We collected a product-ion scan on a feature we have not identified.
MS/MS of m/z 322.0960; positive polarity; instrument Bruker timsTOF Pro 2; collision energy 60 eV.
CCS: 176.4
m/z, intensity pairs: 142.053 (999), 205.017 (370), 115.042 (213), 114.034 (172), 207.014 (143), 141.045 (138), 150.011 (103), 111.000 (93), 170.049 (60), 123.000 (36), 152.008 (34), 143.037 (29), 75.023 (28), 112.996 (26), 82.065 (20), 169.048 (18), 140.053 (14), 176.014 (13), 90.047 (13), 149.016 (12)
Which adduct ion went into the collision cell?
[M+H]+
Deduce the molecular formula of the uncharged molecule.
C15H16ClN3O3
Translate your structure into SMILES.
c1cc(C(=O)N2CC(O)CC2CO)nn1-c1cccc(Cl)c1
